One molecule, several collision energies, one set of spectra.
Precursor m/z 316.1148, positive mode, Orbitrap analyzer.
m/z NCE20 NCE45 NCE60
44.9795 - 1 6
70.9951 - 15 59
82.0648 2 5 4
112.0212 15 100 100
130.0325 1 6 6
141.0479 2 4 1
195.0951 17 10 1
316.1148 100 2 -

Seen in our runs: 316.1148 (C13H22N3O2S2+) tops the low-energy scan, 112.0212 (C5H6NS+) tops the high-energy scan.
Q: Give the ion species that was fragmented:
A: [M+H]+
Q: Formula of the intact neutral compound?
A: C13H21N3O2S2
Q: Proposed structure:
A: Cc1nc(CN2CCC(NS(=O)(=O)C3CC3)CC2)cs1
